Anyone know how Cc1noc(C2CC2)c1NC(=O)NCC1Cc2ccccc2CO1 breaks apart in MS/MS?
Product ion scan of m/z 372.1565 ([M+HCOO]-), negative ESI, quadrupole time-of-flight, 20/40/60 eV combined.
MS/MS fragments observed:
mz 96.045 abund 8 [C5H6NO-] / mz 137.072 abund 5 [C7H9N2O-] / mz 139.051 abund 3 [C6H7N2O2-] / mz 188.072 abund 4 [C11H10NO2-] / mz 270.100 abund 10 / mz 285.124 abund 100 [C16H17N2O3-] / mz 326.151 abund 77 [C18H20N3O3-]
